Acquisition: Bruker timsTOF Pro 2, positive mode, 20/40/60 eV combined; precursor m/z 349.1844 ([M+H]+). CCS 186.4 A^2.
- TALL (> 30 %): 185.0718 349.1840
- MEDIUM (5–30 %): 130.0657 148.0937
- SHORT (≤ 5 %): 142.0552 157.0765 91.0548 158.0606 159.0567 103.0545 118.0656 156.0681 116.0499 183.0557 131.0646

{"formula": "C18H22F2N4O", "smiles": "Cc1ccccc1-n1cc(C(=O)NC2CCN(CC(F)F)CC2)cn1"}
